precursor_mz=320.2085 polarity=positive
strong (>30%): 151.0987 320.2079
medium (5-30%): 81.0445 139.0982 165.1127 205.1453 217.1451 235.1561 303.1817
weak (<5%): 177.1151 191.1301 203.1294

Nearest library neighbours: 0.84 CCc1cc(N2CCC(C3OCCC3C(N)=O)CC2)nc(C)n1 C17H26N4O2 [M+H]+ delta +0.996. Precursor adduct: [M+H]+. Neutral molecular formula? C16H25N5O2. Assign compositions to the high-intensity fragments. 303.1817 C16H23N4O2+; 235.1561 C12H19N4O+; 151.0987 C7H11N4+. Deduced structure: CNc1cc(N2CCC(C3OCCC3C(N)=O)CC2)nc(C)n1. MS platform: Bruker timsTOF Pro 2. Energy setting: 40 eV. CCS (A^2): 181.2.
